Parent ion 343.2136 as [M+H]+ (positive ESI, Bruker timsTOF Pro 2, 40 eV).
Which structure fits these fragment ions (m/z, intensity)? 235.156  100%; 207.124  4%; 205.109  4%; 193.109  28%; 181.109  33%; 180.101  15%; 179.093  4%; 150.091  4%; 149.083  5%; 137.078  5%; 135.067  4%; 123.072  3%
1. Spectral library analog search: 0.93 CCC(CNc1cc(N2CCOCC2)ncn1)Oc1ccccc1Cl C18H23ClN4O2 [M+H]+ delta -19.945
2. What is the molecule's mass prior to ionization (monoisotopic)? 342.2056
3. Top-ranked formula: C19H26N4O2
4. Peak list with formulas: 235.156 C12H19N4O+, 207.124 C10H15N4O+, 205.109 C10H13N4O+, 193.109 C9H13N4O+, 181.109 C8H13N4O+, 150.091 C9H12NO+, 149.083 C7H9N4+, 135.067 C6H7N4+
5. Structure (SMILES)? c1ccc(C)cc1OC(CC)CNc1cc(N2CCOCC2)ncn1
